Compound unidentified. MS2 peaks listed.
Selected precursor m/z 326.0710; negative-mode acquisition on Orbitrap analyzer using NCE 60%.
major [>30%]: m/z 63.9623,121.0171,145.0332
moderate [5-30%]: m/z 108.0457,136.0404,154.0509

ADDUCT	[M-H]-
NEUTRAL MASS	327.0777
PRECURSOR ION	C14H16NO6S-
FRAGMENTS	145.0332 C6H9O2S-, 121.0171 C6H3NO2-, 63.9623 O2S-
FORMULA	C14H17NO6S
RDBE	7
GROUPS	carboxylic acid; phenol; methoxy; aniline nitrogen; sulfonamide; benzene ring
SMILES	COc1cc(C(=O)O)cc(NS(=O)(=O)C2=CCCCC2)c1O
